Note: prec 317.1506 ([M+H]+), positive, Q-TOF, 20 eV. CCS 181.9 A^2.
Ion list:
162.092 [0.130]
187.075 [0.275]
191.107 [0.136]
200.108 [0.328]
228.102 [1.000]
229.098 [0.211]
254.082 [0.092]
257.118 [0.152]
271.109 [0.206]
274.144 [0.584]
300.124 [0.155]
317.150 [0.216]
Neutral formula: C17H20N2O4. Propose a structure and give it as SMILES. C=CCOc1ccc(C2NC(=O)NC(C)=C2C(=O)OCC)cc1. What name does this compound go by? ethyl 6-methyl-2-oxo-4-[4-(prop-2-en-1-yloxy)phenyl]-1,2,3,4-tetrahydropyrimidine-5-carboxylate.
